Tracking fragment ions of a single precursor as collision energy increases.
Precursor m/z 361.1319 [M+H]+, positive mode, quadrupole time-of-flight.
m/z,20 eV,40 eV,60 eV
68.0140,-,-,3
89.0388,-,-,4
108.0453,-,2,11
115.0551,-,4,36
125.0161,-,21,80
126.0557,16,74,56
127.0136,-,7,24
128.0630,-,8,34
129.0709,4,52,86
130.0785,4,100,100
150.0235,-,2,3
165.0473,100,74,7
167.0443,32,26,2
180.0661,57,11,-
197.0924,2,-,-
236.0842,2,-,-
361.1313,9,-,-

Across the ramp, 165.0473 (C10H10Cl+) is the base peak at the low end and 130.0785 (C10H10+) at the high end.
Formula: C19H21ClN2O3
Putative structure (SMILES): C1CC1C(NC(=O)CCn1c(C)cc(O)cc1=O)c1ccc(Cl)cc1
Structure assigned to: N-[(4-chlorophenyl)(cyclopropyl)methyl]-3-(4-hydroxy-6-methyl-2-oxo-1,2-dihydropyridin-1-yl)propanamide
